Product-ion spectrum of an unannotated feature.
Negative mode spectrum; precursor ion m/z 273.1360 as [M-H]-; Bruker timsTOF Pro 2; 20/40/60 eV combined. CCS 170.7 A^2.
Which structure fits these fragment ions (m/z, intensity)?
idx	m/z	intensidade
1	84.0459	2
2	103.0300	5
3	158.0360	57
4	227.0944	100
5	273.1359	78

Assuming [M-H]-, subtracting the adduct gives 273.1360 + 1.0073 = 274.1433 Da for the neutral.
There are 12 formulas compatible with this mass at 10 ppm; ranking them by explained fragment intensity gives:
C14H18N4O2 +1.1 ppm, 100%
C9H19ClN8 +4.2 ppm, 97%
C12H23N2O3P -4.9 ppm, 97%
C13H23ClN2O2 -5.6 ppm, 97%
Looks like C14H18N4O2 is the answer: fragments fit, +1.1 ppm, RDBE 8.
Observed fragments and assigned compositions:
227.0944 C12H11N4O-, loss of ethanol (C2H6O)
158.0360 C8H4N3O-, loss of C6H13NO
Parts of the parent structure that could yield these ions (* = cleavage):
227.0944 *C1CCN(C(=O)Nc2cnn3ccccc23)C1
158.0360 *C(=O)Nc1cnn2ccccc12
Identity: (3S)-3-ethoxy-N-{pyrazolo[1,5-a]pyridin-3-yl}pyrrolidine-1-carboxamide, C14H18N4O2, structure CCOC1CCN(C(=O)Nc2cnn3ccccc23)C1.
